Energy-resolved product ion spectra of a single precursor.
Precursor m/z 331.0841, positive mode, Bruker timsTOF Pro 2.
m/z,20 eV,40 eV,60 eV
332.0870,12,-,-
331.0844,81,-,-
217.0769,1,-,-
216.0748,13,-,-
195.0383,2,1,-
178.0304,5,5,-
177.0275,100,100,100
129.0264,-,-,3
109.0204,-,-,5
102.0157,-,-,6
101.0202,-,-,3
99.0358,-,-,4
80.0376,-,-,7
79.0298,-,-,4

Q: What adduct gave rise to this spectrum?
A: [M+H]+
Q: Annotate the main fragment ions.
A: 216.0748 C9H9F3N3+; 177.0275 C6H4F3N2O+
Q: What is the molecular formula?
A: C13H13F3N4OS
Q: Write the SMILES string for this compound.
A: Cc1csc(N(C(=O)c2cc(C(F)(F)F)n(C)n2)C2CC2)n1
